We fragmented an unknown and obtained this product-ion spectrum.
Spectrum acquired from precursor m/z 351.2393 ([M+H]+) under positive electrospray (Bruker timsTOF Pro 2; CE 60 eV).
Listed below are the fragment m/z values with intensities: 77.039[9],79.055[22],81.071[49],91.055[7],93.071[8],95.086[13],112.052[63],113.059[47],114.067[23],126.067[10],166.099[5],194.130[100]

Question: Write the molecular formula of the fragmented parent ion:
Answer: C18H31N4O3+
Question: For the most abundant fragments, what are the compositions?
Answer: 194.130 C10H16N3O+, 114.067 C4H8N3O+, 113.059 C6H9O2+, 112.052 C4H6N3O+, 81.071 C6H9+
Question: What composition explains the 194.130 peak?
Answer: C10H16N3O+
Question: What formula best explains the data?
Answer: C18H30N4O3
Question: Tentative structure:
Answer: Cn1c(CC2CCCCC2NC(=O)CCC2CCOCC2)n[nH]c1=O
